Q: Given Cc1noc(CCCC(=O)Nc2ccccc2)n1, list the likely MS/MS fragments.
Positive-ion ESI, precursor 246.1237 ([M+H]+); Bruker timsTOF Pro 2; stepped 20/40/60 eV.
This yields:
{69.0339, 3}
{77.0389, 8}
{82.0655, 2}
{83.0240, 5}
{94.0652, 12}
{96.0443, 3}
{97.0766, 4}
{111.0552, 4}
{125.0714, 17}
{130.0656, 6}
{153.0666, 100}
{228.1139, 3}
Collision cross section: 154.9
